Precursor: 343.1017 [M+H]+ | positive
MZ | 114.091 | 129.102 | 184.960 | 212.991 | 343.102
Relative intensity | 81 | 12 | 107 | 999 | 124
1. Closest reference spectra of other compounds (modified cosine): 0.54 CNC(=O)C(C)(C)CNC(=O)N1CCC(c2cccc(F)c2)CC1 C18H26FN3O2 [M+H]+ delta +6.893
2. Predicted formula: C15H23BrN2O2
3. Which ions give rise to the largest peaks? 212.991 C9H10BrO+; 184.960 C7H6BrO+; 114.091 C6H12NO+
4. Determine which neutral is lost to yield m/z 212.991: C6H14N2O
5. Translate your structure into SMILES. C(NCCN1CCOCC1)c1ccc(OCC)c(Br)c1
6. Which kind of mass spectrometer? Orbitrap ID-X
7. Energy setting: NCE 20%
